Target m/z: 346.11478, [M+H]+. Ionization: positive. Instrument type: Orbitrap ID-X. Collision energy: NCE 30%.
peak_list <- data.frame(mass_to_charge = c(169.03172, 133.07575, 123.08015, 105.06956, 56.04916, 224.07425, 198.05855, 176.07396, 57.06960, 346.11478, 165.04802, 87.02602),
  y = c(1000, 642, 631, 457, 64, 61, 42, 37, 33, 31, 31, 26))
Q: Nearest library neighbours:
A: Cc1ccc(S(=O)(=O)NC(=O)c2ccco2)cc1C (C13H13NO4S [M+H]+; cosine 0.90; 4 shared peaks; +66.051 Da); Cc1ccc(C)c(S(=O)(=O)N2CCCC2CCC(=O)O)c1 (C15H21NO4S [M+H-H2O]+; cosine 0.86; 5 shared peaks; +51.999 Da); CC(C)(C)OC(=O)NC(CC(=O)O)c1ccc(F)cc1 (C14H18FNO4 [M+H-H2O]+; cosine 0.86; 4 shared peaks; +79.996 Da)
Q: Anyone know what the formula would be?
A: C15H23NO4S2
Q: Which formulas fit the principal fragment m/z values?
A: 224.07425 C11H14NO2S+; 198.05855 C9H12NO2S+; 169.03172 C8H9O2S+; 105.06956 C8H9+; 56.04916 C3H6N+
Q: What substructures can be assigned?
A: sulfone, sulfonamide, benzene ring
Q: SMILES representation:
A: Cc1ccc(C)c(S(=O)(=O)N2CC(S(=O)(=O)CC(C)C)C2)c1
